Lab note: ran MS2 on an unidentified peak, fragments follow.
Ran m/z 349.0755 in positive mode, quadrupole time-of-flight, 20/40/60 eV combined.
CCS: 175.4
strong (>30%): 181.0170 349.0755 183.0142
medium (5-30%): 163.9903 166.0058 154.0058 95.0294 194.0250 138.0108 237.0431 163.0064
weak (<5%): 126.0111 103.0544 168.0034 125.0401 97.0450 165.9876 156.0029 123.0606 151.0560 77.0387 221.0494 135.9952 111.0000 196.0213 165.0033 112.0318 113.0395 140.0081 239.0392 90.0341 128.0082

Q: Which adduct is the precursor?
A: [M+H]+
Q: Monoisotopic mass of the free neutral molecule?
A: 348.0677
Q: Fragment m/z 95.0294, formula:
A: C6H4F+
Q: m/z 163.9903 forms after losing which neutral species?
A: C9H12FNO2
Q: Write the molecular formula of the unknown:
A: C17H14ClFN2O3
Q: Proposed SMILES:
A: O=c1c2ccc(Cl)cc2ncn1CC(O)COc1ccc(F)cc1
